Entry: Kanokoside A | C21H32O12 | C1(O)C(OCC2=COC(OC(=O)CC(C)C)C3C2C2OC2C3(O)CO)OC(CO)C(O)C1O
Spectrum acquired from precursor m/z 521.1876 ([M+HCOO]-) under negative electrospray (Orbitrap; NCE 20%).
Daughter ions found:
{59.013, 17} [C2H3O2-] {71.013, 13} [C3H3O2-] {89.024, 48} [C3H5O3-] {101.024, 14} [C4H5O3-] {101.060, 10} [C5H9O2-] {113.024, 14} [C5H5O3-] {119.035, 25} [C4H7O4-] {131.035, 5} [C5H7O4-] {143.035, 13} [C6H7O4-] {161.045, 18} [C6H9O5-] {179.056, 100} [C6H11O6-] {193.050, 13} [C10H9O4-]
